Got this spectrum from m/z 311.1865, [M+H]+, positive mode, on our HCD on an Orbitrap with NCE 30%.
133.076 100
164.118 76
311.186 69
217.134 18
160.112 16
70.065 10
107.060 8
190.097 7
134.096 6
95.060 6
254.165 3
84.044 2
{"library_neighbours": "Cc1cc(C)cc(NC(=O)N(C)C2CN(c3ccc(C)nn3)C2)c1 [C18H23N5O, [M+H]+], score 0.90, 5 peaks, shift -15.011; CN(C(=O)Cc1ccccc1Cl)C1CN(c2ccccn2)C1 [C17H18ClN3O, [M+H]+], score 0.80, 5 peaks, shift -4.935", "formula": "C18H22N4O", "fragments": "217.134 C13H17N2O+, 164.118 C9H14N3+, 133.076 C8H9N2+", "smiles": "Cc1ccc(NC(=O)N(C)C2CN(c3ccccn3)C2)cc1C"}
